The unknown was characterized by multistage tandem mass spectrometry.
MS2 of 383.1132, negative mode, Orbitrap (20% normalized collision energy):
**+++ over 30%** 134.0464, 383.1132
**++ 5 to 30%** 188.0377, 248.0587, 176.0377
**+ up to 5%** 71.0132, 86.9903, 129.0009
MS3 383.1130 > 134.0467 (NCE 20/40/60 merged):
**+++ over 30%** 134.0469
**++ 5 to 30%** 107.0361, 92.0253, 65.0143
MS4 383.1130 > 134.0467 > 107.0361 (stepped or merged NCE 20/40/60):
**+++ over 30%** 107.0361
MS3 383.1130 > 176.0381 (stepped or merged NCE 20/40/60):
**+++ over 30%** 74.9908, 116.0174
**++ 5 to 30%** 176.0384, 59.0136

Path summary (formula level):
C14H19N6O5S- -(C9H15NO5S)-> C5H4N5- -(CHN)-> C4H3N4-
C14H19N6O5S- -(C8H9N5O2)-> C6H10NO3S-
How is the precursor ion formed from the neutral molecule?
[M-H]-
Candidate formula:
C14H20N6O5S
Which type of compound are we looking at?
5-deoxy-5-thionucleosides
Natural-product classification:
Carbohydrates / Nucleosides
Inferred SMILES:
C1(n2cnc3c(N)ncnc32)OC(CSCCC(N)C(=O)O)C(O)C1O
Which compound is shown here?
S-adenosylhomocysteine
